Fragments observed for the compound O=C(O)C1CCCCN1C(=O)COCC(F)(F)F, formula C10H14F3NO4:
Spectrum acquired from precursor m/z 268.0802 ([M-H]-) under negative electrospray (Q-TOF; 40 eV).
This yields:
Big peaks (over 30%): 128.071 [C6H10NO2-]. Mid-size peaks (5 to 30%): 68.995 [CF3-] 91.000 [C3HF2O-] 99.005 126.056 [C6H8NO2-] 136.076 [C8H10NO-]. Small peaks (up to 5%): 78.998 150.057.
Collision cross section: 164.6
